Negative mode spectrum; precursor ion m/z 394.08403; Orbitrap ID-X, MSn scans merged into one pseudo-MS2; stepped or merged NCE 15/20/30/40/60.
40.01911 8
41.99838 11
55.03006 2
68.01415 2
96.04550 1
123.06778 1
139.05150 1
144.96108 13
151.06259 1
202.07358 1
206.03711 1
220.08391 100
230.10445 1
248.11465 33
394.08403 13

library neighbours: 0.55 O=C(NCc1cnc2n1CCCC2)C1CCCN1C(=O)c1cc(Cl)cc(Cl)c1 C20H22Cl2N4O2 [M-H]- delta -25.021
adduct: [M-H]-
formula: C17H19Cl2N5O2
precursor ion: C17H18Cl2N5O2-
diagnostic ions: 41.99838 = cyanate
groups: amide; benzene ring; pyrrolidine; aryl chloride
name: 1-(2,5-dichlorobenzoyl)-N-[(4,5-dimethyl-4H-1,2,4-triazol-3-yl)methyl]pyrrolidine-2-carboxamide
smiles: n1nc(CNC(=O)C2CCCN2C(=O)c2cc(Cl)ccc2Cl)n(C)c1C
